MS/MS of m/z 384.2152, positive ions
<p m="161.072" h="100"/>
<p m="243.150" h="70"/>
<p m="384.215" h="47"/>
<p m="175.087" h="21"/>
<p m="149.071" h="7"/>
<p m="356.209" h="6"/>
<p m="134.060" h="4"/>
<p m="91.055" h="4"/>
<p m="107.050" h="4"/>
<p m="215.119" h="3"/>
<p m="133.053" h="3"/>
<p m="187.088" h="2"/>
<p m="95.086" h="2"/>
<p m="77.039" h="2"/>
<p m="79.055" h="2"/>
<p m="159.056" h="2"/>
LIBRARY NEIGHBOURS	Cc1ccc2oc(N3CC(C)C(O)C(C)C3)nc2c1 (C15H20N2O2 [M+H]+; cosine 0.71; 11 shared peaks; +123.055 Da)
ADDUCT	[M+H]+
CANDIDATE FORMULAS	C24H30FNS (-1.0 ppm), C19H25N7O2 (+2.5 ppm), C27H26FN (+7.8 ppm); 50 CHNOPSFCl formulas within 10 ppm
FORMULA	C19H25N7O2
SMILES	Cc1ccc2oc(N3CCC(C(C)NC(=O)CCn4cnnn4)CC3)nc2c1
INSTRUMENT	Bruker timsTOF Pro 2
COLLISION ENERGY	20/40/60 eV combined
CCS	187.4
